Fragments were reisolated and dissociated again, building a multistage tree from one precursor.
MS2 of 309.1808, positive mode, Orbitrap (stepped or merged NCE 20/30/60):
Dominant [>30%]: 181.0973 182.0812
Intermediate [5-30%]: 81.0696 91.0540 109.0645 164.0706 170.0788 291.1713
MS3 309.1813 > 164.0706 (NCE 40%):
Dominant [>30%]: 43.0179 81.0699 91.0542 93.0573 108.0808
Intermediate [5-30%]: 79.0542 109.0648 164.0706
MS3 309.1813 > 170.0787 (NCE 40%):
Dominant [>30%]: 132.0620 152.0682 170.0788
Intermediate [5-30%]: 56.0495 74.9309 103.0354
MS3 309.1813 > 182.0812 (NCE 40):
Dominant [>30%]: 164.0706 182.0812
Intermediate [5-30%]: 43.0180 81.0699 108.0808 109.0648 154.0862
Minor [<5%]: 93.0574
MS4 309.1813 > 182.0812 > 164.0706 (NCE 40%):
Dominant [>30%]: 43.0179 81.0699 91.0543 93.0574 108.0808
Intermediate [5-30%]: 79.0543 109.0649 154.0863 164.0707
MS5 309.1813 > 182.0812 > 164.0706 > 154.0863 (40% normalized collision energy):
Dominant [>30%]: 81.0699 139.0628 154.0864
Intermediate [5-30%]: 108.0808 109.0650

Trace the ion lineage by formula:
C16H25N2O4+ -(C7H15NO2)-> C9H10NO2+
{"adduct": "[M+H]+", "formula": "C16H24N2O4", "smiles": "CCc1[nH]c(=O)c(C(=O)NC2(CCO)CCOCC2)cc1C"}
